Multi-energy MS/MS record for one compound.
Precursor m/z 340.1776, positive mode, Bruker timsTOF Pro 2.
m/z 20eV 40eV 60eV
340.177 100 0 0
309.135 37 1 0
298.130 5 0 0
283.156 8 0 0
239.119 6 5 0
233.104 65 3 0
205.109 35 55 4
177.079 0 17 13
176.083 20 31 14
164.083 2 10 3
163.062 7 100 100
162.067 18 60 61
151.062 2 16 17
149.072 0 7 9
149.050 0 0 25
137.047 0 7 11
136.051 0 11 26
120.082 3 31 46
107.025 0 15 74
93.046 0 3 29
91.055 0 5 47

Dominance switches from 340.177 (C18H22N5O2+) to 163.062 (C7H7N4O+) across the collision energy range.
1. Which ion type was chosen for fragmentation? [M+H]+
2. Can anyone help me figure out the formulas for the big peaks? 309.135 C17H17N4O2+, 233.104 C11H13N4O2+, 205.109 C10H13N4O+, 177.079 C8H9N4O+, 176.083 C9H10N3O+, 163.062 C7H7N4O+, 162.067 C8H8N3O+, 151.062 C6H7N4O+
3. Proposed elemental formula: C18H21N5O2
4. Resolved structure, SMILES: CCCN(CC(=O)Nc1ccccc1C)c1ncnc2onc(C)c12
